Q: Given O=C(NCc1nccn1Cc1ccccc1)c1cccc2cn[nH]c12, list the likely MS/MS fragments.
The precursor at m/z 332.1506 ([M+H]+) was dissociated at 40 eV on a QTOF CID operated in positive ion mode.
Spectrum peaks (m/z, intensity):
big peaks, >30% | 91.055; 145.040
mid-size peaks, 5-30% | 117.046; 171.093; 235.087
small peaks, <5% | 90.035; 159.093
